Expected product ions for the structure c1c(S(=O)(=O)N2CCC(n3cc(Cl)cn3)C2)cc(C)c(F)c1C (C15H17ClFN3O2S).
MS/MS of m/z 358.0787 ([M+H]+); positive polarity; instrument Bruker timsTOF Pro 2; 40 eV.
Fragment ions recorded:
77.039 5
103.006 3
103.055 13
123.061 100
141.072 3
151.068 15
187.023 11
